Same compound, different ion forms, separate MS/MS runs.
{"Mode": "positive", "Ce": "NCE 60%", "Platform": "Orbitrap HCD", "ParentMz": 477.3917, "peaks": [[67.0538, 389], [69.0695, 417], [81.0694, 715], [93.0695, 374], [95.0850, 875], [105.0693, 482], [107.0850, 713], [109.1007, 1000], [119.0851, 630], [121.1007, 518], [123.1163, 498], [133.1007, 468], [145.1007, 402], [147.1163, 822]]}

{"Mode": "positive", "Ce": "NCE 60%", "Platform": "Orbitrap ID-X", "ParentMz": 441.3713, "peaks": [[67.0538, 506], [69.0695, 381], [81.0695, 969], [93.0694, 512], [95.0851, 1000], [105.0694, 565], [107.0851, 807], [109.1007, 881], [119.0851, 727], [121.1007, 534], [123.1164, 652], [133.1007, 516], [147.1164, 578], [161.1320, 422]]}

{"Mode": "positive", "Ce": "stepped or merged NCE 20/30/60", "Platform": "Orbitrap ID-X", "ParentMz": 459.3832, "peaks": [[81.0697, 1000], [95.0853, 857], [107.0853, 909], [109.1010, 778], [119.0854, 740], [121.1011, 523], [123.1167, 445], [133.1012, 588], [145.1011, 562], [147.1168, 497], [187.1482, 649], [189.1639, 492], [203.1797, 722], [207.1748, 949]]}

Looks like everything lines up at 476.3844 from 477.3917 as [M+H]+; 476.3852 from 441.3713 as [M+H-2H2O]+; 476.3865 from 459.3832 as [M+H-H2O]+ neutral.
1. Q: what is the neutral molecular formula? C30H52O4
2. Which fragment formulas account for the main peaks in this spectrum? from the [M+H-2H2O]+ precursor, 119.0851 C9H11+; 109.1007 C8H13+; 107.0851 C8H11+; 95.0851 C7H11+; 81.0695 C6H9+
3. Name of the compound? Protopanaxatriol
4. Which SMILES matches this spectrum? CC(C)=CCCC(C)(O)C1CCC2(C)C1C(O)CC1C3(C)CCC(O)C(C)(C)C3C(O)CC12C
